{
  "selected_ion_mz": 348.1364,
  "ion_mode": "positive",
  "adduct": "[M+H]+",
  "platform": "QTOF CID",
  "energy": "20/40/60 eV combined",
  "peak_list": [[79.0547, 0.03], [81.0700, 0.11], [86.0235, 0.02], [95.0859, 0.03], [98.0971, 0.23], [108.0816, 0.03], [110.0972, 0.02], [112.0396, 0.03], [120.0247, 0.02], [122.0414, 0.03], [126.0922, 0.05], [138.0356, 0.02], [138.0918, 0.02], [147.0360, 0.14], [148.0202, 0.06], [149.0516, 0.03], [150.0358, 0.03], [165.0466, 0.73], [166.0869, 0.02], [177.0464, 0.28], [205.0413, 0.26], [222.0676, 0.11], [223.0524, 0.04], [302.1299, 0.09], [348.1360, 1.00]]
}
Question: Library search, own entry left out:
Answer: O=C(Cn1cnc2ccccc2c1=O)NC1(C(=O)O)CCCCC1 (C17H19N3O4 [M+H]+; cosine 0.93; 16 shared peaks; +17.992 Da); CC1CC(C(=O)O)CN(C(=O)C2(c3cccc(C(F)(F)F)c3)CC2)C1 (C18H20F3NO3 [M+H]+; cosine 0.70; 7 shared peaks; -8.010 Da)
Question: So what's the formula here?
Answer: C17H18FN3O4
Question: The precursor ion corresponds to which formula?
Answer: C17H19FN3O4+
Question: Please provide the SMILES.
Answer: O=C(Cn1cnc2ccc(F)cc2c1=O)NC1(C(=O)O)CCCCC1
Question: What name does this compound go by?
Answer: 1-[2-(6-fluoro-4-oxo-3,4-dihydroquinazolin-3-yl)acetamido]cyclohexane-1-carboxylic acid
